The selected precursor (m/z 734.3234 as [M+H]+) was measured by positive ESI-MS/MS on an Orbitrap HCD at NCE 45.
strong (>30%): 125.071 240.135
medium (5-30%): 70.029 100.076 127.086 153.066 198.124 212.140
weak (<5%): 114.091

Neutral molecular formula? C40H49Cl2N5O4. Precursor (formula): C40H50Cl2N5O4+. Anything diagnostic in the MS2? 100.076 = methylene-morpholinium. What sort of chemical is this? Phenylpropanoids and polyketides / Stilbenes. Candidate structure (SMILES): CCOc1cc(C(C)(C)C)ccc1C1=NC(C)(c2ccc(Cl)cc2)C(C)(c2ccc(Cl)cc2)N1C(=O)N1CCN(CC(=O)N2CCOCC2)CC1.
